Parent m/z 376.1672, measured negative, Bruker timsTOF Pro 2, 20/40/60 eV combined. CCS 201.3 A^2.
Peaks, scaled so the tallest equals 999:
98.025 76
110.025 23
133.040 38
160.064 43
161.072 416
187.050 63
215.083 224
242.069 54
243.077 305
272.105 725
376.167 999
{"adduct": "[M-H]-", "formula": "C22H23N3O3", "rdbe": "13", "smiles": "O=C1CCc2cc(NC(=O)C3CC(=O)N(CCc4ccccc4)C3)ccc2N1"}
